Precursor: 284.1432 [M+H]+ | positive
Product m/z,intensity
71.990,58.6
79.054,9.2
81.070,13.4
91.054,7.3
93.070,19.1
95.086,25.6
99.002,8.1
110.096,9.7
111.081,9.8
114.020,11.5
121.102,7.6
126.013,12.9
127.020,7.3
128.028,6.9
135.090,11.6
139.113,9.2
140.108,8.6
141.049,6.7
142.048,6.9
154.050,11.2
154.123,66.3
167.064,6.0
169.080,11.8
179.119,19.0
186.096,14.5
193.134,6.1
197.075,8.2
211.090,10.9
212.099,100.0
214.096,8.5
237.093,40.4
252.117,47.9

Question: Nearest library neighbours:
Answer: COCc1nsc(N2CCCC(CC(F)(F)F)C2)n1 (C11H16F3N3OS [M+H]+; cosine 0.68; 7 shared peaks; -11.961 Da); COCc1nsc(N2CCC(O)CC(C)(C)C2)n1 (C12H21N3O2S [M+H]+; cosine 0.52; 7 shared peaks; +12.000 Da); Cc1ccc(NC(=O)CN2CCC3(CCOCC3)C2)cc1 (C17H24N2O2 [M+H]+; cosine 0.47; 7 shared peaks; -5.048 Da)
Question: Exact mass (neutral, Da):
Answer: 283.1354
Question: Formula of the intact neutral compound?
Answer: C13H21N3O2S
Question: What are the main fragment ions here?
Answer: 252.117 C12H18N3OS+; 154.123 C9H16NO+; 95.086 C7H11+; 93.070 C7H9+; 81.070 C6H9+
Question: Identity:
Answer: 2-[3-(methoxymethyl)-1,2,4-thiadiazol-5-yl]-1-methyl-8-oxa-2-azaspiro[4.5]decane
Question: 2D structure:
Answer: COCc1nsc(N2CCC3(CCOCC3)C2C)n1
Question: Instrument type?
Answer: Bruker timsTOF Pro 2
Question: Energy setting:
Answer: 40 eV
Question: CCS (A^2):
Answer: 165.1
